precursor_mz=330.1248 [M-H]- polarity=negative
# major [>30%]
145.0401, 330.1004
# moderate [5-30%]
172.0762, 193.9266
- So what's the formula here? C20H17N3O2
- Ion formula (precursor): C20H16N3O2-
- Groups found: amide, nitrile, benzene ring
- Structure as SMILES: Cc1oc(-c2ccccc2)nc1CCNC(=O)c1cccc(C#N)c1
- Instrument: Orbitrap ID-X
- Collision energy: NCE 20
